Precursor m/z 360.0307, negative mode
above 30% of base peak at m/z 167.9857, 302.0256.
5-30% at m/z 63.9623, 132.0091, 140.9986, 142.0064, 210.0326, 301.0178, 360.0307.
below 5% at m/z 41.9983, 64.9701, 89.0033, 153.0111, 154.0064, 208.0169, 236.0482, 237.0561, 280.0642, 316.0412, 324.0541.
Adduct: [M-H]-
Neutral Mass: 361.0387
Formula: C14H16ClNO6S
Groups: carboxylic acid; amide; sulfone; benzene ring; aryl chloride
Smiles: O=C(O)COc1ccc(NC(=O)CC2CCS(=O)(=O)C2)cc1Cl
Name: 2-{2-chloro-4-[2-(1,1-dioxo-1lambda6-thiolan-3-yl)acetamido]phenoxy}acetic acid
Instrument: Orbitrap ID-X, MSn scans merged into one pseudo-MS2
Collision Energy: stepped or merged NCE 20/30/40/60
